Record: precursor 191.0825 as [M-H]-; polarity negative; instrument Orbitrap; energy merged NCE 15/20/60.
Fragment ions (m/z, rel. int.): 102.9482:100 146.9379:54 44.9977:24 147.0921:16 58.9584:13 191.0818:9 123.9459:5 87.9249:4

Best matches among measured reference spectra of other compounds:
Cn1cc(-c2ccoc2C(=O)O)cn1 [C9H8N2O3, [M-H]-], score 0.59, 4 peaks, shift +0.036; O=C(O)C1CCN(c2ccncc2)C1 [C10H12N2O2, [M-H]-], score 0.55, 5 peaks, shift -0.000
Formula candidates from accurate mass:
C10H12N2O2 (-0.5 ppm), C5H13ClN6 (+3.9 ppm)
Give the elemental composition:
C10H12N2O2
For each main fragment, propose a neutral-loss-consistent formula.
147.0921 C9H11N2-; 44.9977 CHO2-
Which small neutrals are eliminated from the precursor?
CO2 (carbon dioxide) to 147.0921
Structure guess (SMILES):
O=C(O)c1ccnc(NC2CCC2)c1
